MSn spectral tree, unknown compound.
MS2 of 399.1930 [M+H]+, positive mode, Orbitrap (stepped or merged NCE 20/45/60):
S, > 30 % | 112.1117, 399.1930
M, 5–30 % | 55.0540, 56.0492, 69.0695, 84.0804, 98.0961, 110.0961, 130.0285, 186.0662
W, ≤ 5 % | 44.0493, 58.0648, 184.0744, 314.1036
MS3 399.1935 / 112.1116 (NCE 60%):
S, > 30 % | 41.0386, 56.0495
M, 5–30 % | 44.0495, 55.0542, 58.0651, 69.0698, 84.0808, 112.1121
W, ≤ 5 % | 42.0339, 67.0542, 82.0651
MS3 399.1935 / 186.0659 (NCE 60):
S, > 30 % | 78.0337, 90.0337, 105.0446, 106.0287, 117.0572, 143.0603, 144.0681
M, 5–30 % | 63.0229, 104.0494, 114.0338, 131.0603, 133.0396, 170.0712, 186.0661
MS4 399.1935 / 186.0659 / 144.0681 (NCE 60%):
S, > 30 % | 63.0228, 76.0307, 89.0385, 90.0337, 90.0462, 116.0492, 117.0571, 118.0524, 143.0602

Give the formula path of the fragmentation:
C23H23N6O+, minus C16H9N5O gives C7H14N+
formula: C23H22N6O
smiles: c1(-c2ccc(C#N)cc2)nc(-c2ccc3c(c2)ncn3CCN2CCCCC2)no1
name: 4-(3-{1-[2-(PIPERIDIN-1-YL)ETHYL]-1H-1,3-BENZODIAZOL-5-YL}-1,2,4-OXADIAZOL-5-YL)BENZONITRILE
